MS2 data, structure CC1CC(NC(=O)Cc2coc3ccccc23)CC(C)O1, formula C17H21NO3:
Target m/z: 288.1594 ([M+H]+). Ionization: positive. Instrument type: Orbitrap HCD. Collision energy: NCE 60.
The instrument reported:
- [41.0384,21] (C3H5+)
- [44.0493,16] (C2H6N+)
- [67.0539,11] (C5H7+)
- [69.0695,85] (C5H9+)
- [70.0648,15] (C4H8N+)
- [103.0539,8] (C8H7+)
- [105.0695,12] (C8H9+)
- [131.0488,100] (C9H7O+)
